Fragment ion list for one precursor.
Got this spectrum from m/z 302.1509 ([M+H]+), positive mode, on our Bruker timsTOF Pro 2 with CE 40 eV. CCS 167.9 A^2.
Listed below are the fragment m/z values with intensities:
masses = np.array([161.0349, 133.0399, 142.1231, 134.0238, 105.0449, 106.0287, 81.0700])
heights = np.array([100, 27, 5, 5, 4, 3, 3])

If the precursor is [M+H]+, then M = 302.1509 - 1.0073 = 301.1436 Da.
Mass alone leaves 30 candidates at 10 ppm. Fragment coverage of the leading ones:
C9H19N9OS +1.0 ppm, 28%
C16H19N3O3 +3.3 ppm, 100%
C10H20N7O2P +6.7 ppm, 32%
C9H16FN9O2 +8.4 ppm, 32%
C11H17F2N7O -8.8 ppm, 28%
In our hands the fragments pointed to C16H19N3O3: +3.3 ppm, RDBE 9.
Taking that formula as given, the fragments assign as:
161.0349 C8H5N2O2+, loss of C8H15NO
142.1231 C8H16NO+, loss of C8H4N2O2
133.0399 C7H5N2O+, loss of C9H15NO2
105.0449 C6H5N2+, loss of C10H15NO3
Result: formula C16H19N3O3, SMILES O=C(c1cc(-c2ccoc2)n[nH]1)N1CCOCC1C1CCC1
Spatial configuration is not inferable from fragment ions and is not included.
